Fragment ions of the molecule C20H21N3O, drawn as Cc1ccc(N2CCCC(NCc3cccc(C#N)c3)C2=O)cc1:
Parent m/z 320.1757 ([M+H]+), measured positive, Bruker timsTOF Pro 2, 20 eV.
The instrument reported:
High (over 30%): 160.113 185.108 320.176
Mid (5 to 30%): 302.166
Low (up to 5%): 116.050 275.155
Ion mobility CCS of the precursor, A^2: 187.9
